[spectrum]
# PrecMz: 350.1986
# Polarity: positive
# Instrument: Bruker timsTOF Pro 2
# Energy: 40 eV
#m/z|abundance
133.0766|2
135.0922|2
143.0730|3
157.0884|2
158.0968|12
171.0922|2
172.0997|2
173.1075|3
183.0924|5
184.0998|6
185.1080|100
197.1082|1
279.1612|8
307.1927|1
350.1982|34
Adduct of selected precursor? [M+H]+. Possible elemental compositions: C18H28N3O2P (-1.7 ppm), C19H28ClN3O (-2.2 ppm), C16H31NO5S (-2.8 ppm), C20H23N5O (+3.0 ppm); 28 CHNOPSFCl formulas within 10 ppm. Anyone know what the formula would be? C20H23N5O. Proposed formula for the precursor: C20H24N5O+. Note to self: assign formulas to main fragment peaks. 279.1612 C17H19N4+; 185.1080 C12H13N2+; 158.0968 C11H12N+. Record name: (3R,4S)-1-(2,3-dimethylquinolin-4-yl)-4-(1-methyl-1H-pyrazol-4-yl)pyrrolidine-3-carboxamide. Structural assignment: Cc1nc2ccccc2c(N2CC(C(N)=O)C(c3cnn(C)c3)C2)c1C.
